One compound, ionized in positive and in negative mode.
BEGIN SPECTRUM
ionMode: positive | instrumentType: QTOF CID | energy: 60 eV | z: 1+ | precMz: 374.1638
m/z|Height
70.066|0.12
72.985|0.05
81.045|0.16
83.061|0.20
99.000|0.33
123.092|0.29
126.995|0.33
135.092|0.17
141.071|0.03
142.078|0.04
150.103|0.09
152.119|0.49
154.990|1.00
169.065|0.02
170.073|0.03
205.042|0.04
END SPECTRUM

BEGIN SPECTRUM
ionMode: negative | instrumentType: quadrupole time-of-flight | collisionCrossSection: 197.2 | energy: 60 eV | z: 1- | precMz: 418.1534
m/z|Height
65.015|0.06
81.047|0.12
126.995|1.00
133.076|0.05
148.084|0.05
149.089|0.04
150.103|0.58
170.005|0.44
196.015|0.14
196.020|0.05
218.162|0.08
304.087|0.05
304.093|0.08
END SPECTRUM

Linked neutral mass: 373.1565 from 374.1638 as [M+H]+; 373.1552 from 418.1534 as [M+HCOO]-
{"formula": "C20H24ClN3O2", "fragments": "from the [M+H]+ precursor, 154.990 C7H4ClO2+; 152.119 C8H14N3+; 126.995 C6H4ClO+; 123.092 C7H11N2+; 99.000 C5H4Cl+", "smiles": "O=C(c1cc(Cl)ccc1OC1CCCC1)N1CCCC(c2ccn[nH]2)C1"}
